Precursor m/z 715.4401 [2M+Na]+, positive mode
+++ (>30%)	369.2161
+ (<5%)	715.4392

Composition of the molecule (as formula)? C20H30N2O3. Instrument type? Bruker timsTOF Pro 2. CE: stepped 20/40/60 eV. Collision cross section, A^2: 275.4.
